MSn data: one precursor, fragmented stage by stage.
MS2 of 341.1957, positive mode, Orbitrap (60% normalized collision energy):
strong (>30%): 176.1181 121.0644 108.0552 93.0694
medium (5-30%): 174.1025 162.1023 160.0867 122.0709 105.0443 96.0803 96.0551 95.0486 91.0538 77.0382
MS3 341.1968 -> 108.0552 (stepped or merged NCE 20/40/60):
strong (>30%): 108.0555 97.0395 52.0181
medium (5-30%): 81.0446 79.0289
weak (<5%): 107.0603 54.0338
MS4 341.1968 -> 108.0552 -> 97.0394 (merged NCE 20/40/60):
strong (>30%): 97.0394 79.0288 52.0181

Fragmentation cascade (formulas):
C19H25N4O2+ -(C14H19NO2)-> C5H6N3+
- Identify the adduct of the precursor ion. [M+H]+
- what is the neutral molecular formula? C19H24N4O2
- Which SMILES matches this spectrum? CC(Oc1ccccc1)C(=O)NCC1CCN(c2cnccn2)CC1
